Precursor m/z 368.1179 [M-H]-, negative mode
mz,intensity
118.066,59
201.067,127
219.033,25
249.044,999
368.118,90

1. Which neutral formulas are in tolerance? C16H21FN3O4P (-0.5 ppm), C20H20ClN3O2 (+2.1 ppm), C12H21ClF5N3O2 (+2.5 ppm), C21H15N5O2 (+7.0 ppm); 90 CHNOPSFCl formulas within 10 ppm
2. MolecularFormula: C20H20ClN3O2
3. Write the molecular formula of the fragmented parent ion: C20H19ClN3O2-
4. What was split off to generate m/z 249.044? C8H9N
5. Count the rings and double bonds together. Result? 12
6. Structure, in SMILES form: O=C(NCC(=O)N1CCc2ccccc21)N1CCc2cc(Cl)ccc2C1
7. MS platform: Bruker timsTOF Pro 2
8. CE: 20 eV
9. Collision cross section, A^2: 190.2
